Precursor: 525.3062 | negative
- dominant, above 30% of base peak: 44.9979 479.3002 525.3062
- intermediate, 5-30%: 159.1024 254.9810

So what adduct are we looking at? [M+HCOO]-. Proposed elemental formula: C27H44O7. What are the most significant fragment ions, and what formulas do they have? 479.3002 C27H43O7-, 159.1024 C8H15O3-. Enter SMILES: CC12CCC3C(=CC(=O)C4CC(O)C(O)CC43C)C1(O)CCC2C(C)(O)C(O)CCC(C)(C)O. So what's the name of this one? 20-HYDROXYECDYSONE. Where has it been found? Rhaponticum carthamoides, Ajuga reptans, Rhaponticum integrifolium, Spinacia oleracea, among others. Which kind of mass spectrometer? Orbitrap ID-X. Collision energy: NCE 20.
